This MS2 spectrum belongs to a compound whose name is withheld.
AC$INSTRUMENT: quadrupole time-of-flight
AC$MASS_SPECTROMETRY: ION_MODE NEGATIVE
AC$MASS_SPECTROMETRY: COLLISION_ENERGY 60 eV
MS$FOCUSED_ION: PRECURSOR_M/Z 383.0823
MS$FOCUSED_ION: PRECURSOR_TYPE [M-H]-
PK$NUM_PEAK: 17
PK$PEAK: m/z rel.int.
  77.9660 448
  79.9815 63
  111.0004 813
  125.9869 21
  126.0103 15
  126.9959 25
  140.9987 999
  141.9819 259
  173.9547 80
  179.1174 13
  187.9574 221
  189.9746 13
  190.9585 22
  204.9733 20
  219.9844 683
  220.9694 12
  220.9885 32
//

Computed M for [M-H]-: 383.0823 + 1.0073 = 384.0896
Of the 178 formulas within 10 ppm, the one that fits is C17H21ClN2O4S (-3.9 ppm, RDBE 8).
Working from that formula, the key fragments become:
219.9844 C7H7ClNO3S-, loss of C10H13NO
187.9574 C6H3ClNO2S-, loss of C11H17NO2
173.9547 C6H3ClO2S-, loss of C11H17N2O2
111.0004 C6H4Cl-, loss of C11H16N2O4S
79.9815 H2NO2S-, loss of C17H18ClNO2
77.9660 NO2S-, loss of C17H20ClNO2
Fragment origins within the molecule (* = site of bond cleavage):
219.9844 *NS(=O)(=O)c1cc(Cl)ccc1OC
187.9574 *NS(=O)(=O)c1cc(Cl)ccc1*
173.9547 *c1ccc(Cl)cc1S(*)(=O)=O
111.0004 *c1ccc(Cl)cc1*
Identification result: 5-chloro-N-(3-cyclohexyl-4-methyl-1,2-oxazol-5-yl)-2-methoxybenzene-1-sulfonamide (C17H21ClN2O4S) with SMILES COc1ccc(Cl)cc1S(=O)(=O)Nc1onc(C2CCCCC2)c1C.
